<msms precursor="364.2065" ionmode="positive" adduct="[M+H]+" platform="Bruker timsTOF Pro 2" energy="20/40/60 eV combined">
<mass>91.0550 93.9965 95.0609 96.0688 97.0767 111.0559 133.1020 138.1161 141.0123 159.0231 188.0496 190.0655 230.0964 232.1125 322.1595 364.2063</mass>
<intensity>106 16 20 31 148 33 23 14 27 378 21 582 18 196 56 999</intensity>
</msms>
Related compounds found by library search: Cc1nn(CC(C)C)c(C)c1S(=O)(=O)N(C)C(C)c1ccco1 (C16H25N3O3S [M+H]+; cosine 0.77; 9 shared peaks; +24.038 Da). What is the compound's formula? C19H29N3O2S. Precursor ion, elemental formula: C19H30N3O2S+. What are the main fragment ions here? 322.1595 C16H24N3O2S+; 97.0767 C5H9N2+; 96.0688 C5H8N2+; 91.0550 C7H7+. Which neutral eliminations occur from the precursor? C3H6 (propene) to 322.1595. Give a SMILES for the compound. Cc1nn(C(C)C)c(C)c1S(=O)(=O)N(C)C(c1ccccc1)C(C)C.
